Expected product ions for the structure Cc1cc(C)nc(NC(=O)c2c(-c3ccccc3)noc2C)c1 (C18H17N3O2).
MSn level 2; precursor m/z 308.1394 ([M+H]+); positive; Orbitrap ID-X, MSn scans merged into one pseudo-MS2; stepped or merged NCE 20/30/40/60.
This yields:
intense (> 30 %): 51.023; 95.049; 144.044; 308.139
moderate (5–30 %): 43.018; 53.039; 77.038; 79.054; 89.038; 105.045; 106.065; 116.049; 118.065; 120.044; 123.091; 124.075; 160.076; 173.071; 186.055; 266.129
